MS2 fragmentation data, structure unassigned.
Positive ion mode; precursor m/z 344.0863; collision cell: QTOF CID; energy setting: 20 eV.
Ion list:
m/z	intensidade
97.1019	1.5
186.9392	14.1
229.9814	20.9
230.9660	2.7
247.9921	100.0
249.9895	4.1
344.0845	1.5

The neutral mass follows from [M+H]+ as 344.0863 - 1.0073 = 343.0790 Da.
Allowing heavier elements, C15H22BrNO3 fits at +2.1 ppm (RDBE 5).
Fragment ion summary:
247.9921 C8H11BrNO3+, loss of C7H12
229.9814 C8H9BrNO2+, loss of C7H14O
186.9392 C6H4BrO2+, loss of C9H19NO
Possible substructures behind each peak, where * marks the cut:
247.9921 *OCCNC(=O)c1oc(Br)cc1C
229.9814 *CCNC(=O)c1oc(Br)cc1C
186.9392 *C(=O)c1oc(Br)cc1C
Correct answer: Cc1cc(Br)oc1C(=O)NCCOC1CCCCCC1 with formula C15H22BrNO3
